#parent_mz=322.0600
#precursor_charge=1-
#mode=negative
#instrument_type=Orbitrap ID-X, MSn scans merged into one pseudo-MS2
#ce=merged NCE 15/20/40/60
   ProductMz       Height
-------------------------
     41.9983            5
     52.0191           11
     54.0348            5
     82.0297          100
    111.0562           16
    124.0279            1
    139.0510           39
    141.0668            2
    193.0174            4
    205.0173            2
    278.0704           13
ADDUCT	[M-H]-
NEUTRAL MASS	323.0673
FRAGMENTS	278.0704 C13H13ClN3O2-; 139.0510 C6H7N2O2-; 111.0562 C5H7N2O-; 82.0297 C4H4NO-; 52.0191 C3H2N-
DIAGNOSTIC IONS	41.9983 = cyanate
FORMULA	C14H14ClN3O4
SMILES	C(=O)(O)C(NC(=O)C1=NN(C)C(=O)CC1)c1ccc(Cl)cc1
